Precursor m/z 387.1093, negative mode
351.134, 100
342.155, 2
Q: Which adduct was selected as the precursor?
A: [M+Cl]-
Q: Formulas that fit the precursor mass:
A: C15H21ClN6O2 (-4.4 ppm), C10H21ClN8O4 (+7.0 ppm), C14H15F3N8 (+7.7 ppm); 72 CHNOPSFCl formulas within 10 ppm
Q: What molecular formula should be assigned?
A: C15H21ClN6O2
Q: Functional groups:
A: amide, pyrazole, aryl chloride
Q: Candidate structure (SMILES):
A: Cc1n[nH]c(C2CCC(CNC(=O)Cn3nc(C)c(Cl)c3C)O2)n1
Q: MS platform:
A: Bruker timsTOF Pro 2
Q: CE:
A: 20 eV
Q: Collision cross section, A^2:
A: 194.1
